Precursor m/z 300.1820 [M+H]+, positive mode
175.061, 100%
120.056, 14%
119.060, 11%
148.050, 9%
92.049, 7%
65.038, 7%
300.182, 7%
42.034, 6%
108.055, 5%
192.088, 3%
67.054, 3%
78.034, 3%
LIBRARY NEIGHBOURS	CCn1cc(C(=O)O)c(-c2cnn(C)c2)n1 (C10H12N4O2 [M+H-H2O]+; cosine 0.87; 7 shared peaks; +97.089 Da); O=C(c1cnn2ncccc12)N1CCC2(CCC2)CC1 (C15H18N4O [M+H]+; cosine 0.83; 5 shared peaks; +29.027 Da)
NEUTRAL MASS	299.1746
FORMULA	C16H21N5O
FRAGMENTS	192.088 C8H10N5O+; 175.061 C8H7N4O+; 148.050 C7H6N3O+; 120.056 C6H6N3+; 108.055 C5H6N3+; 92.049 C6H6N+; 65.038 C5H5+; 42.034 C2H4N+
GROUPS	amide, pyrazole
SMILES	Cn1ccc(-c2[nH]ncc2C(=O)NC2CC23CCCCC3)n1
INSTRUMENT	Orbitrap ID-X, MSn scans merged into one pseudo-MS2
COLLISION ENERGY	merged NCE 20/30/40/60
